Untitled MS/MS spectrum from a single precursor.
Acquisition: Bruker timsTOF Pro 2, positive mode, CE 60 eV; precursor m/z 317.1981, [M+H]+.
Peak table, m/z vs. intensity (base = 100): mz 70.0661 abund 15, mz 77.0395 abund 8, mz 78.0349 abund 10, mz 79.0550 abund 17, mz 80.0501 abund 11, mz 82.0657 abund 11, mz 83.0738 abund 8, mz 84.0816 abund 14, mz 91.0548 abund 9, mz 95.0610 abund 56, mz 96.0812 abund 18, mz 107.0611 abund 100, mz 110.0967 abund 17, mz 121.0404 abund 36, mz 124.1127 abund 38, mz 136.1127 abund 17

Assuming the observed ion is [M+H]+, M is 317.1981 - 1.0073 = 316.1908 Da.
Elemental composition C17H24N4O2 (+2.8 ppm, RDBE 8), picked from 19 formulas within 10 ppm.
Assigned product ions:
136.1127 C9H14N+, loss of C8H11N3O2
124.1127 C8H14N+, loss of C9H11N3O2
121.0404 C6H5N2O+, loss of C11H20N2O
110.0967 C7H12N+, loss of C10H13N3O2
107.0611 C6H7N2+, loss of C11H18N2O2
96.0812 C6H10N+, loss of C11H15N3O2
95.0610 C5H7N2+, loss of C12H18N2O2
79.0550 C6H7+, loss of C11H18N4O2
70.0661 C4H8N+, loss of C13H17N3O2; pyrrolinium (proline/pyrrolidine immonium)
Observed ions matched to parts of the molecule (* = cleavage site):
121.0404 *C(=O)Nc1cccnc1
95.0610 *Nc1cccnc1
Structure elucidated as CC(=O)N1CCCC1C1CCCN1CC(=O)Nc1cccnc1; its formula is C17H24N4O2.
